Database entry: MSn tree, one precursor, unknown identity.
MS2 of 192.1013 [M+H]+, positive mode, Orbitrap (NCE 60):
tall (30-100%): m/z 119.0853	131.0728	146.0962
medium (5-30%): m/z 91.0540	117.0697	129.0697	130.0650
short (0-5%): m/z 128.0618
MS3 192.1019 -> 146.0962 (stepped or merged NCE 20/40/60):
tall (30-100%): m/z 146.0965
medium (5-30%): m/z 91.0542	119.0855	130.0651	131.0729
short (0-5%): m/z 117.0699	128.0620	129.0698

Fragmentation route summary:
C11H14NO2+ -(CH2O2)-> C10H12N+
1. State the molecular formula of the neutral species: C11H13NO2
2. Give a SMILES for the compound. Cc1cccc2c1CCNC2C(=O)O
